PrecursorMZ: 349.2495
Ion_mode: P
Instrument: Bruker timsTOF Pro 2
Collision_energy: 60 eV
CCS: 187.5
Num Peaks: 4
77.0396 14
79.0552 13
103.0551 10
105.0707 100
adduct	[M+H]+
candidate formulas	C18H37O4P (-2.1 ppm), C19H37ClO3 (-2.6 ppm), C20H32N2O3 (+2.7 ppm), C15H33ClN6O (+5.1 ppm); 17 CHNOPSFCl formulas within 10 ppm
formula	C20H32N2O3
rdbe	6
smiles	Cc1ccc(CN(CCO)C(=O)NCC2CCOC2C(C)(C)C)cc1
